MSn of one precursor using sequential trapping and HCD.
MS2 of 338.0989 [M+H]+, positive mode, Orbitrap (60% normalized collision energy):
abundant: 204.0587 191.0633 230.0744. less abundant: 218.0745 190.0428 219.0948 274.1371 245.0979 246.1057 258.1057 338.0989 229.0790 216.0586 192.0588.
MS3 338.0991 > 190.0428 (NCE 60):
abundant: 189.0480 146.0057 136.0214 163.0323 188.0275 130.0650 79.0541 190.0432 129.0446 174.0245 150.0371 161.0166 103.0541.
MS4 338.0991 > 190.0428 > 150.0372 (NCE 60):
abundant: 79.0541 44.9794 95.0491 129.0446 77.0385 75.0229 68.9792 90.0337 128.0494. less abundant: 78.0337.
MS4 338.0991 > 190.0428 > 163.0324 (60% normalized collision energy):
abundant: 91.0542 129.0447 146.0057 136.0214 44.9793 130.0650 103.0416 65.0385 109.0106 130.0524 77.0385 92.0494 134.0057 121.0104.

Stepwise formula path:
C15H20N3O2S2+ -(C6H12O2S)-> C9H8N3S+ -(CN2)-> C8H8NS+
C15H20N3O2S2+ -(C6H12O2S)-> C9H8N3S+ -(CHN)-> C8H7N2S+
Top-ranked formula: C15H19N3O2S2
Assigned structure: c1(N2CCS(=O)(=O)C(C)(C)C2)ncnc2sc3c(c12)CCC3
